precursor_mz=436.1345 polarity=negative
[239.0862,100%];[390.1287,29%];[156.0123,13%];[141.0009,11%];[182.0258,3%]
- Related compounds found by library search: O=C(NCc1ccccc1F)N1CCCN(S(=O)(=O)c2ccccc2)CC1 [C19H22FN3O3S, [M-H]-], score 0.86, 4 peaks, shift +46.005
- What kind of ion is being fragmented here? [M+HCOO]-
- Mass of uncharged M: 391.1366
- Possible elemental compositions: C19H22FN3O3S (-0.8 ppm), C15H31Cl2NO4S (+3.1 ppm), C24H22ClNO2 (+6.1 ppm), C14H28ClFNO6P (+9.2 ppm); 123 CHNOPSFCl formulas within 10 ppm
- What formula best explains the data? C19H22FN3O3S
- RDBE: 10
- Annotated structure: O=C(NCc1ccc(F)cc1)N1CCCN(S(=O)(=O)c2ccccc2)CC1
- MS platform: Bruker timsTOF Pro 2
- CE: stepped 20/40/60 eV
- CCS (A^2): 192.1
